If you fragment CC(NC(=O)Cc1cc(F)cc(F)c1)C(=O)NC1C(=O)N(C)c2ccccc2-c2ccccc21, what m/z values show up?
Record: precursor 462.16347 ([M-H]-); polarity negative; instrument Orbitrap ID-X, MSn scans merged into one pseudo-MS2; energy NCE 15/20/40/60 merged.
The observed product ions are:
**s [> 30 %]** 41.99832	101.07184	127.03634	127.05118	153.01564	180.06288	224.05245	237.10286	255.09451	308.13950	462.16201
**m [5–30 %]** 87.02390	107.03011	152.03169	153.05221	178.06578	234.09187	251.11827	334.11244	405.14044
